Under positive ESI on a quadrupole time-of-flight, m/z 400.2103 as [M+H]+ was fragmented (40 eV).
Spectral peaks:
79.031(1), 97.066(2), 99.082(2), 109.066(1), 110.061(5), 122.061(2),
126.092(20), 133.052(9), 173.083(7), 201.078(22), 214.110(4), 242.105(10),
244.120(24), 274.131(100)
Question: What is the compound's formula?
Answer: C19H25N7O3
Question: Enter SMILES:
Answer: COC1(c2nc(-c3cnccn3)no2)CCN(Cc2nc(C(C)(C)C)no2)CC1
